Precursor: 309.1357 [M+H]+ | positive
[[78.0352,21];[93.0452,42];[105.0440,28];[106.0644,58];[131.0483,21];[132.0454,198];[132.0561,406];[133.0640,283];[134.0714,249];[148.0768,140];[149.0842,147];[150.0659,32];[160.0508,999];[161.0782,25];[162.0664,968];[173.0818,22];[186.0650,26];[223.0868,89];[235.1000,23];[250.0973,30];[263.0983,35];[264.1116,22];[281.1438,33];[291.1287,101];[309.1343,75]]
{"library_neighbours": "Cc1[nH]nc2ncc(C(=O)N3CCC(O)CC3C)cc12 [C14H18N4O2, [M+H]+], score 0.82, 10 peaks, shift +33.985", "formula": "C17H16N4O2", "fragments": "162.0664 C8H8N3O+; 160.0508 C8H6N3O+; 134.0714 C7H8N3+; 133.0640 C9H9O+; 132.0561 C7H6N3+", "smiles": "Cc1[nH]nc2ncc(C(=O)N3CCCc4cccc(O)c43)cc12", "instrument": "Bruker timsTOF Pro 2", "collision_energy": "40 eV", "ccs": "169.8"}
